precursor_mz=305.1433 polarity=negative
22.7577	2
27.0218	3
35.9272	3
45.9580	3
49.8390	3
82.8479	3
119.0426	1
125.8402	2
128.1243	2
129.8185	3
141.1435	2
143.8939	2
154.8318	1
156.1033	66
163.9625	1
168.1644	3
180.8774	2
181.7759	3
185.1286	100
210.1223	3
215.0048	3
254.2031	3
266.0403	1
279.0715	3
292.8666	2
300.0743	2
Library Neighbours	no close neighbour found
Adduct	[M-H]-
Neutral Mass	306.1503
Candidate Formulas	C12H20F2N4O3 (+0.7 ppm), C13H24FN2O3P (-0.9 ppm), C17H23ClN2O (+2.2 ppm), C20H19FN2 (-8.7 ppm), C8H16F2N10O (+9.5 ppm); 28 CHNOPSFCl formulas within 10 ppm
Formula	C12H20F2N4O3
Fragments	185.1286 C9H17N2O2-; 156.1033 C8H14NO2-
Groups	alcohol, urea
Smiles	CCC(CC)C(O)CNC(=O)NCc1nc(C(F)F)no1
Instrument	Bruker timsTOF Pro 2
Collision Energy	stepped 20/40/60 eV
Ccs	183.5
